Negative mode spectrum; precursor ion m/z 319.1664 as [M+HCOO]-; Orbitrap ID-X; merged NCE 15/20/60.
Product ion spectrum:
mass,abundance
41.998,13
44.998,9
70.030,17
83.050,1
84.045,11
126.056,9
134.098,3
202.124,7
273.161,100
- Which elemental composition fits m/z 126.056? C6H8NO2-
- Which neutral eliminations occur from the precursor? CH2O2 (formic acid from the adduct) to 273.161
- MolecularFormula: C16H22N2O2
- Sum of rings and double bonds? 7
- Which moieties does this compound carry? amide, lactam, benzene ring
- Please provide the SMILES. CCc1cc(NC(=O)C2(C)CCC(=O)NC2)ccc1C
